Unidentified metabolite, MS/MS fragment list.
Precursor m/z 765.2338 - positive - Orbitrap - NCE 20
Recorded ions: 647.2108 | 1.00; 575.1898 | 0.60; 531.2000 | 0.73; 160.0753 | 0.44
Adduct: [M+H]+
Precursor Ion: C34H41N2O18+
Fragments: 647.2108 C30H35N2O14+
Formula: C34H40N2O18
Rdbe: 16
Smiles: CC(=O)OCOC(=O)CN(CC(=O)OCOC(C)=O)c1ccccc1OCCOc1ccccc1N(CC(=O)OCOC(C)=O)CC(=O)OCOC(C)=O
Name: Bapta-am
